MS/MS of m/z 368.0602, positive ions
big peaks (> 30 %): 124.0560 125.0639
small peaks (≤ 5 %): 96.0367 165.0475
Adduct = [M+H]+
Formula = C16H14FNO6S
Fragments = 124.0560 C7H7FN+
Groups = carboxylic acid; aniline nitrogen; sulfonamide; benzene ring; aryl fluoride
Smiles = c1cc(F)ccc1N(C)S(=O)(=O)c1cc2c(c(C(=O)O)c1)OCCO2
Instrument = Bruker timsTOF Pro 2
Collision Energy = 20/40/60 eV combined
Ccs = 172.5
